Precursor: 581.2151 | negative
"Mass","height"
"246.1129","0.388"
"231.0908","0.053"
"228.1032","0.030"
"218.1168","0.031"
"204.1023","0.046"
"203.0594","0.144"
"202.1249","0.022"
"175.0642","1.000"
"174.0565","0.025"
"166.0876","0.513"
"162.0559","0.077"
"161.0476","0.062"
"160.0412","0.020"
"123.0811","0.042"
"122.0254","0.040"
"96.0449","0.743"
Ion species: [2M-H]-
What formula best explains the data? C15H17NO5
Main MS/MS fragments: 246.1129 C14H16NO3-, 204.1023 C12H14NO2-, 175.0642 C10H9NO2-, 166.0876 C9H12NO2-, 162.0559 C9H8NO2-, 123.0811 C8H11O-, 122.0254 C6H4NO2-, 96.0449 C5H6NO-
Putative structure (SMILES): c1(C)oc(C(C)C)cc1C(=O)NCc1ccc(C(=O)O)o1
Instrument: Bruker timsTOF Pro 2
Which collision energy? 60 eV
CCS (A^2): 253.5
